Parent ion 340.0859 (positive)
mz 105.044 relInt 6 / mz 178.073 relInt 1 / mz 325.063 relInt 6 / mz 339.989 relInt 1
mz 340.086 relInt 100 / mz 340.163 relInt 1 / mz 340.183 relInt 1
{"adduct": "[M+H]+", "formula": "C16H13N5O2S", "fragments": "325.063 C15H11N5O2S+", "groups": "methoxy; benzene ring; pyridine", "smiles": "COc1cc(OC)cc(-c2nn3c(-c4ccccn4)nnc3s2)c1", "instrument": "Orbitrap ID-X", "collision_energy": "NCE 20%"}
